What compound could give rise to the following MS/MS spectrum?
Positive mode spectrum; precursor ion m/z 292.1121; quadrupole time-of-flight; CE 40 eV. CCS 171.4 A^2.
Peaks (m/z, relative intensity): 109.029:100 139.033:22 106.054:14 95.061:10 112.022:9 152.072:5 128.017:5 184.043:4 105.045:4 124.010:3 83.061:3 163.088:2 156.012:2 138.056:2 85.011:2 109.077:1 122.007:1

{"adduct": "[M+H]+", "formula": "C14H17N3O2S", "smiles": "Cc1ccc(C(=O)N2CCSCC2c2cnn(C)c2)o1"}
